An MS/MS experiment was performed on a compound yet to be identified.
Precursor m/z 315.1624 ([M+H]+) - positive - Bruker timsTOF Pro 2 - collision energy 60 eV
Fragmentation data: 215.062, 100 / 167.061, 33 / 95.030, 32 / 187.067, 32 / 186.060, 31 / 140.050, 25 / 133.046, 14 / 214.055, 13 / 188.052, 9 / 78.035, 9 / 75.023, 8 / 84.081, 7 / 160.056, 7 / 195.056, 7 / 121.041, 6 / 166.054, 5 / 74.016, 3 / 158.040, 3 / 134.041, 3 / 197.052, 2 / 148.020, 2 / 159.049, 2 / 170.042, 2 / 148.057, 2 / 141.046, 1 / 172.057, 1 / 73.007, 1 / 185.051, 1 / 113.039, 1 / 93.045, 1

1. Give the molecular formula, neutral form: C17H19FN4O
2. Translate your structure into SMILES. c1ccnc(Nc2cccc(F)c2)c1C(=O)N1CCCC(N)C1
3. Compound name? 3-(3-aminopiperidine-1-carbonyl)-N-(3-fluorophenyl)pyridin-2-amine
